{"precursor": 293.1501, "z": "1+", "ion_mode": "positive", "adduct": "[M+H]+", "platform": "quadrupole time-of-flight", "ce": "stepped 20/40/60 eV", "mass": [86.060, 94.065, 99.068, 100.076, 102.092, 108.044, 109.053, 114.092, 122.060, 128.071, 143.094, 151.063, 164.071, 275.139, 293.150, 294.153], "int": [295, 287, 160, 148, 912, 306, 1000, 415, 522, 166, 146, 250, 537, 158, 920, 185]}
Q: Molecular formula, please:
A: C15H20N2O4
Q: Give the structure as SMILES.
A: CC(=O)Nc1ccc(OCC(=O)N2CCOC(C)C2)cc1
